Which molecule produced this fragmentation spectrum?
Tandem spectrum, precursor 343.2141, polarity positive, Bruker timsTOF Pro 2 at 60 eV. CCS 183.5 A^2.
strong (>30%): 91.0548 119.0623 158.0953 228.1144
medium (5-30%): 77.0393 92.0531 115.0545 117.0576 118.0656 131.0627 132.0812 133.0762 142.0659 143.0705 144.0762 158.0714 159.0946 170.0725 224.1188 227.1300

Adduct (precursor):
[M+H]+
Elemental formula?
C19H26N4O2
Proposed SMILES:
c1cccc(-n2nc(C(=O)N3CCOC(C)(C)C3)nc2C)c1C(C)C
